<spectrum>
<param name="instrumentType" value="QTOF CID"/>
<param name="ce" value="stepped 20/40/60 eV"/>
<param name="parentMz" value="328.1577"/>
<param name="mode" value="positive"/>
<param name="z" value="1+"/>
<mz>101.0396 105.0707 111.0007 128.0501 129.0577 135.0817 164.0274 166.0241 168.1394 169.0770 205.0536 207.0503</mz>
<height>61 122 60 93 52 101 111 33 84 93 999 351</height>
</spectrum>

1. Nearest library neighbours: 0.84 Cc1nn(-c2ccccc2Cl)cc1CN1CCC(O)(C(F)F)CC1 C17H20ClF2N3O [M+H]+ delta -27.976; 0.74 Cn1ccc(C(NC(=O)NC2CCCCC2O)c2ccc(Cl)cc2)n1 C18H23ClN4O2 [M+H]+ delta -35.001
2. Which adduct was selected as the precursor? [M+H-H2O]+
3. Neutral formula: C19H24ClN3O
4. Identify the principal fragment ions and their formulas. 205.0536 C11H10ClN2+, 111.0007 C6H4Cl+, 105.0707 C8H9+
5. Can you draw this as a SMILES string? Cc1nn(-c2ccccc2Cl)cc1CNCC(O)(C1CC1)C1CC1
